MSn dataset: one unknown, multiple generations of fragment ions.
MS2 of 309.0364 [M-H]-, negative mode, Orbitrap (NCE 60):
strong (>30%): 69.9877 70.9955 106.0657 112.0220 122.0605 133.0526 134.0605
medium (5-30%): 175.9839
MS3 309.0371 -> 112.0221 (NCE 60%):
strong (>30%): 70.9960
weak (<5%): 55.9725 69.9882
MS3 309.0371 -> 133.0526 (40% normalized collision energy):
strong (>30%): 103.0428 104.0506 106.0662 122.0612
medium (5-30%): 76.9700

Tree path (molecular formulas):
C13H13N2O3S2- -(C8H7NO3S)-> C5H6NS-
C13H13N2O3S2- -(C5H6NO2S2)-> C8H7NO-
FORMULA: C13H14N2O3S2
NAME: N-(1,3-dihydro-2-benzofuran-5-yl)-2,4-dimethyl-1,3-thiazole-5-sulfonamide
SMILES: Cc1nc(C)c(S(=O)(=O)Nc2ccc3c(c2)COC3)s1
